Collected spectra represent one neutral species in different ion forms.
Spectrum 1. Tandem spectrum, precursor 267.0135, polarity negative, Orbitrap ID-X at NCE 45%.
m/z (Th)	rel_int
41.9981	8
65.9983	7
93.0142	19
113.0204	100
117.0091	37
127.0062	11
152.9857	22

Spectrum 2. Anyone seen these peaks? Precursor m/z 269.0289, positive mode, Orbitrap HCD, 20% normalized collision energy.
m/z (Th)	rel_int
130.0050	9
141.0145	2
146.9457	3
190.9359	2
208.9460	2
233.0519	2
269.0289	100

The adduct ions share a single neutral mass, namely 268.0208 from 267.0135 as [M-H]-, 268.0216 from 269.0289 as [M+H]+.
{"formula": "C12H7ClF2N2O", "fragments": "from the [M-H]- precursor, 152.9857 C6H2ClN2O-; 127.0062 C5H4ClN2-; 117.0091 C6HN2O-; 113.0204 C6H3F2-; 93.0142 C6H2F-", "smiles": "Clc1ccc(NC(=O)c2ccc(F)c(F)c2)cn1"}
